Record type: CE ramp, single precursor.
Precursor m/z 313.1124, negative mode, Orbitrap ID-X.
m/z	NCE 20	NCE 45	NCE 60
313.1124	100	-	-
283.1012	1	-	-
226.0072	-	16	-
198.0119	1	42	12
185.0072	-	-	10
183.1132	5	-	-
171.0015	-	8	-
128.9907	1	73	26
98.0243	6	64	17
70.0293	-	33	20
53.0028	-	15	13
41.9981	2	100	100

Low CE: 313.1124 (C15H19ClFN2O2-) most intense. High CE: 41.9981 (CNO-) most intense.
Q: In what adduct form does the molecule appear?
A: [M-H]-
Q: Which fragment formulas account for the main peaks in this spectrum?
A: 226.0072 C10H6ClFNO2-, 128.9907 C6H3ClF-, 98.0243 C4H4NO2-, 70.0293 C3H4NO-, 53.0028 C3HO-, 41.9981 CNO-
Q: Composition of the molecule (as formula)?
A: C15H20ClFN2O2
Q: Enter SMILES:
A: O=C(NC(CO)CN1CCCCC1)c1cc(F)cc(Cl)c1
